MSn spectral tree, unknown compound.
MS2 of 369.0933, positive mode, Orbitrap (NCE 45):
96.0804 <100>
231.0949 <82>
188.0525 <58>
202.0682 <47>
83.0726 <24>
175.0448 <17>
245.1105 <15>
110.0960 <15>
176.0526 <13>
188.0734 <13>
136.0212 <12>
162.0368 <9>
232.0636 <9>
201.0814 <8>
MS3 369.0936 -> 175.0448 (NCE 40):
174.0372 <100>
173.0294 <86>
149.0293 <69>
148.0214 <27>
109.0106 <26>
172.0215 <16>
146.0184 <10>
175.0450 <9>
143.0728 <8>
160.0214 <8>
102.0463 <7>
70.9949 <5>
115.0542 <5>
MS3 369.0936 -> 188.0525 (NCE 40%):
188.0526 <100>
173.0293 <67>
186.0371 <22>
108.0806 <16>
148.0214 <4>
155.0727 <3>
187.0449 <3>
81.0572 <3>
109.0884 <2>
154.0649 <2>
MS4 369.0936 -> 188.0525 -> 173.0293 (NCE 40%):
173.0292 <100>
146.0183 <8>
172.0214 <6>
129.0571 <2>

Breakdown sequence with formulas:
C16H21N2O4S2+ -(C6H12NO4S)-> C10H9NS+
C16H21N2O4S2+ -(C5H11NO4S)-> C11H10NS+ -(CH3)-> C10H7NS+
Q: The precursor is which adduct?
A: [M+H]+
Q: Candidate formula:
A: C16H20N2O4S2
Q: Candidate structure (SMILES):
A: O=C(O)CS(=O)(=O)CCN1CCC(c2nc3ccccc3s2)CC1
